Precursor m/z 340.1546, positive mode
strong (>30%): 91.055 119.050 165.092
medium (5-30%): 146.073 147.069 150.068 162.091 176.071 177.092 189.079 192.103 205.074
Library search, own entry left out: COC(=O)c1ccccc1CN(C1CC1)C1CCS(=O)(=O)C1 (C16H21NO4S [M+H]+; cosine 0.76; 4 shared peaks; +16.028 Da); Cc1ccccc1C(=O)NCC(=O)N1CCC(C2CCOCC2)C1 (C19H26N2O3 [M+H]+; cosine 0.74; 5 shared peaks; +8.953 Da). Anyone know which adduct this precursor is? [M+H]+. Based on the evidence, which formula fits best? C20H21NO4. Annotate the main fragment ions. 165.092 C10H13O2+, 119.050 C8H7O+, 91.055 C7H7+. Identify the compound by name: 2-(2,3-dihydro-1-benzofuran-2-carbonyl)-6,7-dimethoxy-1,2,3,4-tetrahydroisoquinoline. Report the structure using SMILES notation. COc1cc2c(cc1OC)CN(C(=O)C1Cc3ccccc3O1)CC2. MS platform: Bruker timsTOF Pro 2. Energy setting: 40 eV. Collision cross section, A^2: 264.8.
